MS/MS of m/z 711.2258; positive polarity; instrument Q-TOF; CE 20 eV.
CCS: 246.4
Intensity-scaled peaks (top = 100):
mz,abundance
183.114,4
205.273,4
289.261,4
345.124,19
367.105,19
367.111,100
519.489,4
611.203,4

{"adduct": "[2M+Na]+", "formula": "C18H20N2O3S", "smiles": "COc1ccc(C)cc1NC(=O)CSCC(=O)Nc1ccccc1"}
